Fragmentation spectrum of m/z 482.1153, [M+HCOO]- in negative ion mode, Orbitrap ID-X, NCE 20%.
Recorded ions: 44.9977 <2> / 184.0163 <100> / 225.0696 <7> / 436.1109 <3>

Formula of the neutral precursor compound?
C20H24ClN3O4S
Notes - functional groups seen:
amide, aniline nitrogen, sulfonamide, benzene ring, piperazine, aryl chloride
Molecular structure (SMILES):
C(Oc1ccc(Cl)cc1)C(=O)NCCS(=O)(=O)N1CCN(c2ccccc2)CC1
